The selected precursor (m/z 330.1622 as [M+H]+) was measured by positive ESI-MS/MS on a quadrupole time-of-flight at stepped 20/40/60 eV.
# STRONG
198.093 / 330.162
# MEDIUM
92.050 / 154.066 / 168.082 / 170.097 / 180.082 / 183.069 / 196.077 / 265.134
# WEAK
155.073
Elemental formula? C18H20FN3O2
Compound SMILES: NC(=O)C1CC(F)CN1Cc1cccc(OCc2ccccn2)c1
